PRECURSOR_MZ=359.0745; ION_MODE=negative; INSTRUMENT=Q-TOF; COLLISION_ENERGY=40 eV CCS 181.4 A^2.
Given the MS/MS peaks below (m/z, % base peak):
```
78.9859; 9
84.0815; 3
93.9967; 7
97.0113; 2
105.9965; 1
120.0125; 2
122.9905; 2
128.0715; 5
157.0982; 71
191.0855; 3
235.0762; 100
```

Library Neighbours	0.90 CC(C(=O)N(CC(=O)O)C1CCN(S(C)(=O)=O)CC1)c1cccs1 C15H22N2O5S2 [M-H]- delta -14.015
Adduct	[M-H]-
Neutral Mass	360.0814
Candidate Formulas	C14H20N2O5S2 (+1.1 ppm), C11H21FN2O6S2 (-2.0 ppm), C18H18ClN2O2P (+6.5 ppm), C10H17F5O8 (-7.2 ppm), C17H14ClFN4O2 (+7.9 ppm); 133 CHNOPSFCl formulas within 10 ppm
Formula	C14H20N2O5S2
Rdbe	6
Groups	carboxylic acid; amide; sulfonamide; piperidine; thiophene
Smiles	CS(=O)(=O)N1CCC(N(CC(=O)O)C(=O)Cc2cccs2)CC1
